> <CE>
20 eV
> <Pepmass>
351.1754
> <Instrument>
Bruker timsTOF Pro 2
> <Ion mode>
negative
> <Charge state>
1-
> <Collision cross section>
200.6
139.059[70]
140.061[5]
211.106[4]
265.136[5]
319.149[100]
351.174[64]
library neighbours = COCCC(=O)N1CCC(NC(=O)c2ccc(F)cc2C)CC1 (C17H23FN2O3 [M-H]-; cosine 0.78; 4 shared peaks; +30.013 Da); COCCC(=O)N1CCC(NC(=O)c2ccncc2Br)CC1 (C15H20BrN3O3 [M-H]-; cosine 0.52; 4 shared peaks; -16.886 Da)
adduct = [M-H]-
neutral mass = 352.1821
candidate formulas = C18H28N2O3S (+1.7 ppm), C21H24F4 (+3.6 ppm), C18H28F4S (-6.0 ppm), C20H26F2O3 (-6.6 ppm), C23H28OS (-9.7 ppm); 46 CHNOPSFCl formulas within 10 ppm
formula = C18H28N2O3S
rdbe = 6
groups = amide; methoxy; piperidine; thiophene
smiles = COCCC(=O)N1CCC(NC(=O)c2ccc(C(C)(C)C)s2)CC1
